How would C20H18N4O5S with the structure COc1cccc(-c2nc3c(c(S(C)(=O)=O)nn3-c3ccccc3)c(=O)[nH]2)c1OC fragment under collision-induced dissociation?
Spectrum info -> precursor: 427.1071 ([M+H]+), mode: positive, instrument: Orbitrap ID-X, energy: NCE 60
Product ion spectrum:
s 30-100%: [186.066]
m 5-30%: [158.071 / 331.083 [C18H11N4O3+] / 303.088 [C17H11N4O2+] / 131.060 / 369.066 [C17H13N4O4S+] / 169.040 / 276.101 / 315.088 [C18H11N4O2+] / 275.093 / 333.099 [C18H13N4O3+] / 144.044 / 184.051 / 287.093 [C17H11N4O+] / 117.057]
w 0-5%: [304.096 / 185.059 / 116.050 / 156.056 / 161.071]
